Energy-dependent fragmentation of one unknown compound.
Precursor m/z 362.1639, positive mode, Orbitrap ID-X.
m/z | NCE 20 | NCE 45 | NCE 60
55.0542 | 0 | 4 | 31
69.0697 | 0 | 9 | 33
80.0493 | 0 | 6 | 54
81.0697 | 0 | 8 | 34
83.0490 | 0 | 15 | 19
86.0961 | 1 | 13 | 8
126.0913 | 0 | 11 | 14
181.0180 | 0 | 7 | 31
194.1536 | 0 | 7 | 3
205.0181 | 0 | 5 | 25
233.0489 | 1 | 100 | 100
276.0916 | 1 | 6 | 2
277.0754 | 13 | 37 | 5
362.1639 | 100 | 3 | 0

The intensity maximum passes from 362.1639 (C17H24N5O2S+) at low energy to 233.0489 (C10H9N4OS+) at high energy.
adduct	[M+H]+
formula	C17H23N5O2S
smiles	O=C(CC1CCN(c2nnc(-c3ccon3)s2)CC1)NC1CCCC1
